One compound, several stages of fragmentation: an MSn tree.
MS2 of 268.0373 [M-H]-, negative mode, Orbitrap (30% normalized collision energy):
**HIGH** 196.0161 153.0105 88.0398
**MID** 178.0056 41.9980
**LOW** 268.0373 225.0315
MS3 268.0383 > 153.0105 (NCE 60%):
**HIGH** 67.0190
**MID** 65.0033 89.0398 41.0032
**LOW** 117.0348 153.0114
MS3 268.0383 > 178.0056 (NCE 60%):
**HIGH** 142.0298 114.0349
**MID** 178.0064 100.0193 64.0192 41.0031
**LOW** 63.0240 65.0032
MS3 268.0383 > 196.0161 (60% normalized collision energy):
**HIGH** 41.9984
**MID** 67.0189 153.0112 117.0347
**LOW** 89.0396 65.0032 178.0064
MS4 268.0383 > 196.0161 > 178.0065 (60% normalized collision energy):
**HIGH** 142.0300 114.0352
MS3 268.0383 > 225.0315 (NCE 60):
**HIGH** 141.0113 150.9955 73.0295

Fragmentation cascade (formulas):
C12H11ClNO4- -(C4H5NO3)-> C8H6ClO-
C12H11ClNO4- -(C3H6O3)-> C9H5ClNO-
C12H11ClNO4- -(C3H4O2)-> C9H7ClNO2- -(H2O)-> C9H5ClNO-
C12H11ClNO4- -(CHNO)-> C11H10ClO3-
{"formula": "C12H12ClNO4", "smiles": "O=C(O)CCNC(=O)C1Cc2cc(Cl)ccc2O1", "name": "3-[(5-chloro-2,3-dihydro-1-benzofuran-2-yl)formamido]propanoic acid"}
